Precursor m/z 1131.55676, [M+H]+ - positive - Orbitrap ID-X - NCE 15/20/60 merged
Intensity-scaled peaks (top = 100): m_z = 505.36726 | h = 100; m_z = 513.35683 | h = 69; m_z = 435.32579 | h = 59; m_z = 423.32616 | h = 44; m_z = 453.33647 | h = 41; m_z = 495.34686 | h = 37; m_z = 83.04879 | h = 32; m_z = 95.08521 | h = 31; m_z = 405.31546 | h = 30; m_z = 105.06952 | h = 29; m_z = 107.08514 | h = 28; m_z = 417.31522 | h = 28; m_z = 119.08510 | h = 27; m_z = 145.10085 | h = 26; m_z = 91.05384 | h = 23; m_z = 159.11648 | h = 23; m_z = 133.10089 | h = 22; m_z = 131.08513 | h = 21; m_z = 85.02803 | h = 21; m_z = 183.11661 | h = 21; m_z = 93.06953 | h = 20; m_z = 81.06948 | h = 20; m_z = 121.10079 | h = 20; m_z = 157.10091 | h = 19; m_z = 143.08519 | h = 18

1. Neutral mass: 1130.5509
2. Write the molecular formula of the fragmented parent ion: C55H87O24+
3. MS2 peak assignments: 513.35683 C32H49O5+; 495.34686 C32H47O4+; 83.04879 C5H7O+
4. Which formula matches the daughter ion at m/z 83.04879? C5H7O+
5. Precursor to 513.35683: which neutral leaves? C23H38O19
6. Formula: C55H86O24
7. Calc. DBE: 13
8. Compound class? Terpene glycosides
9. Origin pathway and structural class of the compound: Terpenoids; Triterpenoids; Oleanane triterpenoids
10. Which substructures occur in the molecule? carboxylic acid, ester, alcohol, glycoside
11. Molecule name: beta-Escin
12. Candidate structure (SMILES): CC=C(C)C(=O)OC1C(OC(C)=O)C2(CO)C(O)CC3(C)C(=CCC4C5(C)CCC(OC6OC(C(=O)O)C(OC7OC(CO)C(O)C(O)C7O)C(O)C6OC6OC(CO)C(O)C(O)C6O)C(C)(CO)C5CCC43C)C2CC1(C)C
13. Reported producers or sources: Aesculus hippocastanum, Aesculus chinensis, Aesculus turbinata, Aesculus indica
